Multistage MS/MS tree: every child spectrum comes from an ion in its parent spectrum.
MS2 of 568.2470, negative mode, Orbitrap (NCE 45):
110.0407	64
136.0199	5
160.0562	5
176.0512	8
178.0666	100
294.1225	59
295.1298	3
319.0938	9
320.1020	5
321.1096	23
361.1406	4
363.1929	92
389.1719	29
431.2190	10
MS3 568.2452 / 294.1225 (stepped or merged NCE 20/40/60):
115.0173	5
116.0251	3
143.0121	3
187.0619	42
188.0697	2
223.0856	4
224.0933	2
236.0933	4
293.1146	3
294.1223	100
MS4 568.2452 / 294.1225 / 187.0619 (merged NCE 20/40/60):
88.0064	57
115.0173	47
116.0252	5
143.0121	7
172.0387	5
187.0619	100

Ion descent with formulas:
C31H31FN7O3-, minus C14H15FN4O gives C17H16N3O2-
Question: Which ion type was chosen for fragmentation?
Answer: [M-H]-
Question: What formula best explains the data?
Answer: C31H32FN7O3
Question: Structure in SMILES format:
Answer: CN(C)C(=O)c1cc2cnc(Nc3ccc(NC(=O)C4(C(=O)Nc5ccc(F)cc5)CC4)cc3)nc2n1C1CCCC1
Question: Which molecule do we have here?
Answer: CDK9-IN-8
